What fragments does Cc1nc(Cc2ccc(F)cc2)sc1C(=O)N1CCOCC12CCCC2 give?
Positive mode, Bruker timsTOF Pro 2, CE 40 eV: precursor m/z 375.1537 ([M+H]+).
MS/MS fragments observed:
81.070 122 C6H9+
112.022 297
140.017 86
181.043 113 C8H9N2OS+
206.045 84 C11H9FNS+
208.060 234 C11H11FNS+
221.067 151
234.039 536 C12H9FNOS+
277.081 285 C14H14FN2OS+
293.076 332 C14H14FN2O2S+
295.091 116 C14H16FN2O2S+
375.155 999 C20H24FN2O2S+
Collision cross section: 193.9
